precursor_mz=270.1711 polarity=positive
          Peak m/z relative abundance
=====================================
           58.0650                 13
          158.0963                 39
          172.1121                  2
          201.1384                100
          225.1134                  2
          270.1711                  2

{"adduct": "[M+H]+", "formula": "C15H19N5", "precursor_ion": "C15H20N5+", "fragments": "201.1384 C13H17N2+, 158.0963 C11H12N+, 58.0650 C3H8N+", "class": "Indoles and derivatives / Tryptamines and derivatives", "smiles": "CN(C)CCc1c[nH]c2ccc(Cn3cncn3)cc12", "name": "rizatriptan", "instrument": "Orbitrap ID-X", "collision_energy": "NCE 20"}
